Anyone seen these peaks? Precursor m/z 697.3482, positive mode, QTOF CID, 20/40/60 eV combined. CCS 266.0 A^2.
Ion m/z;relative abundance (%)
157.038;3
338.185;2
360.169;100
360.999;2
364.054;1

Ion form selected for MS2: [2M+Na]+
Molecular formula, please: C20H23N3O2
Top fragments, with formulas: 360.169 C20H23N3NaO2+
Q: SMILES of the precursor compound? c1ccccc1C1(C)CCCN(C(=O)CNC(=O)c2ccccn2)C1
